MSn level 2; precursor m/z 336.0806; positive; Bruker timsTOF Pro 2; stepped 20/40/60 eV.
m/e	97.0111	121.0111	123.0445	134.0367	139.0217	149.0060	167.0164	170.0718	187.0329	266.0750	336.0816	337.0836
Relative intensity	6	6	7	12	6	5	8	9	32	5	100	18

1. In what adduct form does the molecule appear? [M+H]+
2. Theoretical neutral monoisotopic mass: 335.0728
3. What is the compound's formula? C18H13N3O2S
4. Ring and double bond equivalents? 14
5. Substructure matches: phenol, benzene ring, pyrazole, thiazole
6. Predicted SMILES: Oc1ccc(-c2csc(-c3cnn(-c4ccccc4)c3)n2)c(O)c1
7. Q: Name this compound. 4-[2-(1-phenyl-1H-pyrazol-4-yl)-1,3-thiazol-4-yl]benzene-1,3-diol
